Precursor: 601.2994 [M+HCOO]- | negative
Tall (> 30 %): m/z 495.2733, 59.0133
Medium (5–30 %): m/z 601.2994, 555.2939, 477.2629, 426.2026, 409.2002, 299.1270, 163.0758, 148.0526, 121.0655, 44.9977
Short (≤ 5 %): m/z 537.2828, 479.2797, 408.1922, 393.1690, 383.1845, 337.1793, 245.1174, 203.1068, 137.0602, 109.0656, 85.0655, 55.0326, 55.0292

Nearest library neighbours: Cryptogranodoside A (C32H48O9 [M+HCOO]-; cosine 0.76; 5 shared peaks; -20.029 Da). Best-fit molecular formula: C32H44O8. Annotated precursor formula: C33H45O10-. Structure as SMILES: C1(C(C)(O)C(=O)C=CC(C)(C)OC(C)=O)C(O)CC2(C)C3CC=C4C(C=C(O)C(=O)C4(C)C)C3(C)C(=O)CC12C. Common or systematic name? Cucurbitacin E. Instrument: Orbitrap ID-X. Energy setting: merged NCE 15/20/30/60.
